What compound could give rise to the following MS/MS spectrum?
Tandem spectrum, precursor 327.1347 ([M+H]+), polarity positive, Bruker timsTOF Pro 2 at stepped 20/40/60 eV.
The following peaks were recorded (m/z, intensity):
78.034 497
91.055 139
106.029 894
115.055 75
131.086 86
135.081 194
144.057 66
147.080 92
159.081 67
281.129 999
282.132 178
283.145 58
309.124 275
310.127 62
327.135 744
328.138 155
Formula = C18H18N2O4
Groups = carboxylic acid, amide, methoxy, benzene ring, pyridine
Smiles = COc1ccc2c(c1)N(C(=O)c1ccnc(C(=O)O)c1)CCCC2
